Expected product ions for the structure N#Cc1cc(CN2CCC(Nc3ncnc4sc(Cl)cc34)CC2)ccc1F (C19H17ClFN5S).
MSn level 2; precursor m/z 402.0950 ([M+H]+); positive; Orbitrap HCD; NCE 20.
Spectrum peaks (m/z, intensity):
**up to 5%** 134.040 [C8H5FN+] 163.067 [C9H8FN2+]
**5 to 30%** 252.036 [C11H11ClN3S+] 402.096 [C19H18ClFN5S+]
**over 30%** 217.114 [C13H14FN2+]
